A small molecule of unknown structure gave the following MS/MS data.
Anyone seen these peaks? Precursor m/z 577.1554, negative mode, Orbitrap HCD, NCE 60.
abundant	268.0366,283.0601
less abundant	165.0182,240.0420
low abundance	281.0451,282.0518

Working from [M-H]-: M = 577.1554 + 1.0073 = 578.1627 Da.
Got 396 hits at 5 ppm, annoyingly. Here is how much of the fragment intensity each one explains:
C33H32Cl2O5 0.0 ppm, 100%
C32H32ClO6P +0.3 ppm, 100%
C21H31FN6O8S2 -0.4 ppm, 100%
C26H25F3N4O8 +0.4 ppm, 100%
C27H30O14 -1.5 ppm, 100%
Parsimony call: C27H30O14 (-1.5 ppm, RDBE 13) beats C33H32Cl2O5, which covers the fragments equally but needs more heteroatom kinds.
Fragment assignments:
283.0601 C16H11O5-, loss of C11H18O9
282.0518 C16H10O5-, loss of C11H19O9
268.0366 C15H8O5-, loss of C12H21O9
240.0420 C14H8O4-, loss of C13H21O10
For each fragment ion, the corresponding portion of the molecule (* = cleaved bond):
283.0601 *Oc1cc(OC)cc2oc(-c3ccc(O)cc3)cc(=O)c12
282.0518 *Oc1cc(OC)cc2oc(-c3ccc(O)cc3)cc(=O)c12
268.0366 *Oc1cc(O*)c2c(=O)cc(-c3ccc(O)cc3)oc2c1
The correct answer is Yuankanin, C27H30O14, SMILES COc1cc(OC2OC(COC3OCC(O)C(O)C3O)C(O)C(O)C2O)c2c(=O)cc(-c3ccc(O)cc3)oc2c1.
Pathway, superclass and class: Shikimates and Phenylpropanoids / Flavonoids
